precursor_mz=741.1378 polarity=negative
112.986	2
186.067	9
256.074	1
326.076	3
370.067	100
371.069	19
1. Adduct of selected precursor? [2M-H]-
2. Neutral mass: 371.0729
3. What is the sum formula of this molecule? C15H12F3N3O5
4. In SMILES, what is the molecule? O=C(O)C1CN(C(=O)c2ccc(-c3noc(C(F)(F)F)n3)cc2)CCO1
5. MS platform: Bruker timsTOF Pro 2
6. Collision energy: stepped 20/40/60 eV
7. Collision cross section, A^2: 248.5
